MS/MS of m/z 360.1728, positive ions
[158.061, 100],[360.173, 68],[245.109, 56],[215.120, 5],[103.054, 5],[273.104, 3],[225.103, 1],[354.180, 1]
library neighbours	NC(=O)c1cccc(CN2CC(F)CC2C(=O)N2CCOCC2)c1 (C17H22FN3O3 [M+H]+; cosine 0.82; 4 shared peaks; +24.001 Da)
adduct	[M+H]+
candidate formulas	C11H29N5O4S2 (-1.6 ppm), C16H29ClF3NS (-1.7 ppm), C19H22FN3O3 (+2.8 ppm), C17H24F3N3S (+3.4 ppm), C15H31Cl2NO4 (+7.0 ppm); 64 CHNOPSFCl formulas within 10 ppm
formula	C19H22FN3O3
groups	amide; tertiary amine; benzene ring; morpholine; pyrrolidine
smiles	O=C(C1CC(F)CN1Cc1ncc(-c2ccccc2)o1)N1CCOCC1
instrument	Bruker timsTOF Pro 2
collision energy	20 eV
ccs	186.5
